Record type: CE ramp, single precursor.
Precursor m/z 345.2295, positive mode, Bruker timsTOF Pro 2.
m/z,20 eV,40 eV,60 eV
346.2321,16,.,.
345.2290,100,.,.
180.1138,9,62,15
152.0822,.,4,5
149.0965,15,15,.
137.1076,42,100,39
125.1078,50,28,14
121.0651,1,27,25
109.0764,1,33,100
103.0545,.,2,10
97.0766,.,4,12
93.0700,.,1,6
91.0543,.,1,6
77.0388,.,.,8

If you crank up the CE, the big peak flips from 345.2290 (C19H29N4O2+) to 109.0764 (C6H9N2+).
Which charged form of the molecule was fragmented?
[M+H]+
Peak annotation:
180.1138 C9H14N3O+, 149.0965 C10H13O+, 137.1076 C8H13N2+, 125.1078 C7H13N2+, 121.0651 C8H9O+, 109.0764 C6H9N2+, 103.0545 C8H7+, 97.0766 C5H9N2+
MolecularFormula:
C19H28N4O2
Tentative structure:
CCOc1ccc(C(C)NC(=O)NCc2c(C)nn(CC)c2C)cc1
